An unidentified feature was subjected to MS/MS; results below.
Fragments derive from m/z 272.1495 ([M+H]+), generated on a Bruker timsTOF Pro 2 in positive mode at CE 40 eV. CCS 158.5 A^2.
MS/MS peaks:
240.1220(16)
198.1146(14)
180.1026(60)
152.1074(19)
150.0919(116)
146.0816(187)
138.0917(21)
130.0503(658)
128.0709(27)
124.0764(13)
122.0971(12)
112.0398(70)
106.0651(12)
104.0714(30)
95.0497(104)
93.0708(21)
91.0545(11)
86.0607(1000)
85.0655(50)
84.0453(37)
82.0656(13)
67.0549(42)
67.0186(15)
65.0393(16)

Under [M+H]+, neutral M equals 272.1495 - 1.0073 = 271.1422 Da.
A 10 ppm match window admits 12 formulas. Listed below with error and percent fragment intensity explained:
C13H21NO5 +0.9 ppm, 92%
C11H23F2NO2S +1.7 ppm, 66%
C7H22N5O4P +4.7 ppm, 59%
C11H18FN5O2 -8.2 ppm, 59%
m/z 146.0816 is explained by C13H21NO5 as C6H12NO3+; no subformula of C11H23F2NO2S matches it.
C13H21NO5 is favoured by the fragmentation data (+0.9 ppm; RDBE 4).
MS2 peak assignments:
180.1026 C10H14NO2+, loss of C3H8O3
150.0919 C9H12NO+, loss of C4H10O4
146.0816 C6H12NO3+, loss of C7H10O2
130.0503 C5H8NO3+, loss of C8H14O2
112.0398 C5H6NO2+, loss of C8H16O3
95.0497 C6H7O+, loss of C7H15NO4
86.0607 C4H8NO+, loss of C9H14O4
85.0655 C5H9O+, loss of C8H13NO4
67.0549 C5H7+, loss of C8H15NO5
Substructures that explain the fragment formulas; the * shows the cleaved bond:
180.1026 *C1COCCN1C(=O)CC1(*)CCC1
146.0816 *N1CCOCC1CC(=O)O
112.0398 *C(=O)N1CCOCC1*
95.0497 *C(=O)CC1(*)CCC1
The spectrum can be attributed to 2-{4-[2-(1-methoxycyclobutyl)acetyl]morpholin-3-yl}acetic acid, C13H21NO5, C1CCC1(CC(=O)N1CCOCC1CC(=O)O)OC.
